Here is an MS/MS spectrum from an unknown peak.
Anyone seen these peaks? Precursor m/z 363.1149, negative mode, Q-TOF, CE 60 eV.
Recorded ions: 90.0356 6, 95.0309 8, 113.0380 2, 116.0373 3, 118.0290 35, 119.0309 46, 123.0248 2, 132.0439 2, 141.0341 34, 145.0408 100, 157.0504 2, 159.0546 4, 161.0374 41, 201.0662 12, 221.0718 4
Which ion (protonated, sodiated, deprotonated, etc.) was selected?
[M-H]-
Which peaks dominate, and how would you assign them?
221.0718 C14H9N2O-; 201.0662 C11H9N2O2-; 159.0546 C9H7N2O-; 145.0408 C8H5N2O-; 141.0341 C10H5O-; 118.0290 C7H4NO-; 95.0309 C6H4F-
Formula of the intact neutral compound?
C21H17FN2O3
What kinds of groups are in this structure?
amide; benzene ring; furan; aryl fluoride
Elucidated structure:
O=C(Nc1ccccc1C(=O)NC1CC1)c1ccc(-c2ccc(F)cc2)o1
Name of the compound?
N-[2-(cyclopropylcarbamoyl)phenyl]-5-(4-fluorophenyl)furan-2-carboxamide
